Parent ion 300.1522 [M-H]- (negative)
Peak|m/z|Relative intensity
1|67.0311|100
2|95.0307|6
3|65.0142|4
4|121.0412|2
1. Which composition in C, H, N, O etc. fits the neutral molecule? C17H20FN3O
2. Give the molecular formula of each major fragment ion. 95.0307 C6H4F-; 65.0142 C3HN2-
3. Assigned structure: C1CCC1C(NC(=O)CCn1cccn1)c1ccc(F)cc1
4. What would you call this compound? N-[cyclobutyl(4-fluorophenyl)methyl]-3-(1H-pyrazol-1-yl)propanamide
5. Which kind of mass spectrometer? Bruker timsTOF Pro 2
6. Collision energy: 60 eV
7. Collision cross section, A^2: 172.5
